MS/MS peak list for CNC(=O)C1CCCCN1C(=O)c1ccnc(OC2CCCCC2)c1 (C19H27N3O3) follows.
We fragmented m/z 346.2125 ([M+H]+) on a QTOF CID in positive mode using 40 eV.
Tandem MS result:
**Major (> 30 %)** 122.0243 [C6H4NO2+] 205.0977 [C11H13N2O2+]
**Moderate (5–30 %)** 94.0300 [C5H4NO+]
